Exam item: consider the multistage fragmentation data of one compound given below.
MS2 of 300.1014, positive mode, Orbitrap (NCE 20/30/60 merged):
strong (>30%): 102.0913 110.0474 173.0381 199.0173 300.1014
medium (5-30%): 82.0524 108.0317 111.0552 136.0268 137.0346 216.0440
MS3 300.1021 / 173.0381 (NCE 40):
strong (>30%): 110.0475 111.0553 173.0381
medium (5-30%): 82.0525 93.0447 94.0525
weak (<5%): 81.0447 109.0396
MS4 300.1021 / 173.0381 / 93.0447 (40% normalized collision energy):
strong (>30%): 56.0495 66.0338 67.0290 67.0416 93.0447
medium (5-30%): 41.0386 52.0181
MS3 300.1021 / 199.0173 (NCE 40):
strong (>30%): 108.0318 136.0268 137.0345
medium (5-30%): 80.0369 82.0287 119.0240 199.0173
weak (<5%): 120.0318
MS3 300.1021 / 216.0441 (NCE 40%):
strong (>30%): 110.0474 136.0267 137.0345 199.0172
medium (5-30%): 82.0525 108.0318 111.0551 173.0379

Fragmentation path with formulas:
C12H18N3O4S+, minus C6H9NO2 gives C6H9N2O2S+, minus CH4O2S gives C5H5N2+
C12H18N3O4S+, minus C5H11NO gives C7H7N2O3S+
C12H18N3O4S+, minus C5H8O gives C7H10N3O3S+
Question: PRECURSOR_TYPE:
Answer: [M+H]+
Question: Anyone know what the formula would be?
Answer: C12H17N3O4S
Question: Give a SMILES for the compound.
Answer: CS(=O)(=O)c1ccc(NC(=O)NC2CCOCC2)cn1
